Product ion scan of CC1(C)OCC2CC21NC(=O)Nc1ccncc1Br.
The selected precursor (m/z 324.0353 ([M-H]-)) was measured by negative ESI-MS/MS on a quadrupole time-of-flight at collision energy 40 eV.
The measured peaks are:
peak(78.919, 35) <Br->
peak(91.029, 46) <C5H3N2->
peak(170.957, 100) <C5H4BrN2->
Collision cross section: 186.5
